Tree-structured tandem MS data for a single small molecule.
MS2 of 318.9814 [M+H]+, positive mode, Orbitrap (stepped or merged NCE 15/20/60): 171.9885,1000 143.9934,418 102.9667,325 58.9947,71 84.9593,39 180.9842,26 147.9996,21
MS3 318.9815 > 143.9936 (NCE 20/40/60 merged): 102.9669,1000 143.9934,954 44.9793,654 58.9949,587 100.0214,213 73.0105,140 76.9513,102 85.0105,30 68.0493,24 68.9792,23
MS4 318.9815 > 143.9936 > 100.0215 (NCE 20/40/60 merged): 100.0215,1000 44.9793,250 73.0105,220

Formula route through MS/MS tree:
C9H11N4OS4+ -(C4H5N3OS2)-> C5H6NS2+ -(CS)-> C4H6NS+
- Assigned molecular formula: C9H10N4OS4
- Inferred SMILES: c1sc(SCC(=O)Nc2nnc(SC)s2)nc1C
